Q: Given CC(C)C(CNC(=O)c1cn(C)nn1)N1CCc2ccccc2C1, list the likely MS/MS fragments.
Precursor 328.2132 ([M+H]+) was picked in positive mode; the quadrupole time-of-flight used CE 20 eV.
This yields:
over 30%: 328.2139 195.1248 139.0622. 5 to 30%: 134.0970 127.0620. up to 5%: 202.1597 146.0970 110.0354.
CCS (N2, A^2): 181.6
